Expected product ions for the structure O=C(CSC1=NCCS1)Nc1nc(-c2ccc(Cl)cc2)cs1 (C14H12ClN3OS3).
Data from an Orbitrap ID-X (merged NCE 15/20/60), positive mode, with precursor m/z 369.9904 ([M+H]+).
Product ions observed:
ms2 = [(159.9883, 100, "C5H6NOS2+"), (131.9933, 14, "C4H6NS2+"), (56.0492, 11, "C3H6N+")]
